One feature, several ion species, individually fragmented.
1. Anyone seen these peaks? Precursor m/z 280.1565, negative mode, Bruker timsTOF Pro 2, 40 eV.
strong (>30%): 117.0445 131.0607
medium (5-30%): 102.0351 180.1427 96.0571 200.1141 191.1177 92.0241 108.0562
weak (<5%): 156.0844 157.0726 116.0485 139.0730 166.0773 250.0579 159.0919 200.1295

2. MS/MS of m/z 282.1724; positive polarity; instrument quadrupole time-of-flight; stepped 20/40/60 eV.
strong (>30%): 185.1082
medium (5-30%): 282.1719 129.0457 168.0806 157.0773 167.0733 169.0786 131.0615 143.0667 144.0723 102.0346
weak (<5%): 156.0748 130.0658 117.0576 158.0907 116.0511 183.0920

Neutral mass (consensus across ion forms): 281.1638 from 280.1565 as [M-H]-, 281.1651 from 282.1724 as [M+H]+
Assigned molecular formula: C16H19N5. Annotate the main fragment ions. from the [M+H]+ precursor, 185.1082 C12H13N2+, 168.0806 C12H10N+, 167.0733 C12H9N+, 157.0773 C10H9N2+, 129.0457 C8H5N2+. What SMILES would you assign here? c1c[nH]nc1CNC1CCCN(c2ccccc2C#N)C1. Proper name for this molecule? 2-(3-{[(1H-pyrazol-3-yl)methyl]amino}piperidin-1-yl)benzonitrile.
